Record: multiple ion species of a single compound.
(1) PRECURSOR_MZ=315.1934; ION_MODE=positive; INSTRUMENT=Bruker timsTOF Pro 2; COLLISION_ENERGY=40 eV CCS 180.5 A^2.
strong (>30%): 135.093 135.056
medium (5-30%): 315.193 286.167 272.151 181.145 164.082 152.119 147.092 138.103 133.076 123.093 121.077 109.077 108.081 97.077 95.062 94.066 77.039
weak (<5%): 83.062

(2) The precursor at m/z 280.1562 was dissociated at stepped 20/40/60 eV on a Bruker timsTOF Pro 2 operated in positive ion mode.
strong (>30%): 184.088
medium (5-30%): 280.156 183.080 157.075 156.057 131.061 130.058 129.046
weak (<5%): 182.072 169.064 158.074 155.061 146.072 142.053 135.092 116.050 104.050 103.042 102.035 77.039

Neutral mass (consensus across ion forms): 297.1596 from 315.1934 as [M+NH4]+; 297.1595 from 280.1562 as [M+H-H2O]+
{"formula": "C16H19N5O", "fragments": "from the [M+H-H2O]+ precursor, 184.088 C11H10N3+, 183.080 C11H9N3+, 156.057 C9H6N3+, 135.092 C8H11N2+, 131.061 C8H7N2+", "smiles": "CN1CCC(CNC(=O)c2cnccn2)C1c1cccnc1"}
